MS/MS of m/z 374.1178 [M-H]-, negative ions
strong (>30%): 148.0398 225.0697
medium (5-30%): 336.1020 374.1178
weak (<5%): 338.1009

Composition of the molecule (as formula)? C18H21N3O4S. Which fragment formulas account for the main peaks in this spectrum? 225.0697 C10H13N2O2S-; 148.0398 C8H6NO2-. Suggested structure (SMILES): C(=O)(Cc1ccc(OC)cn1)N1CCc2ccc(S(=O)(=O)NCC)cc21. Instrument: Orbitrap ID-X. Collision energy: NCE 15%.
